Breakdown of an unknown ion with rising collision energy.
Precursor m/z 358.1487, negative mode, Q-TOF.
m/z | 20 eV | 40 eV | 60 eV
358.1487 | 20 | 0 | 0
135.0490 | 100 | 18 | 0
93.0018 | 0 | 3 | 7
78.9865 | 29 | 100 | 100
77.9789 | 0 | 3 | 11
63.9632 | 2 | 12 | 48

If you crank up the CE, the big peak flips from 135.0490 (C5H11O2S-) to 78.9865 (CH3O2S-).
{"adduct": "[M-H]-", "fragments": "135.0490 C5H11O2S-; 78.9865 CH3O2S-; 77.9789 CH2O2S-; 63.9632 O2S-", "formula": "C20H25NO3S", "smiles": "CC(C)CS(=O)(=O)CC(=O)NC(C)(c1ccccc1)c1ccccc1"}
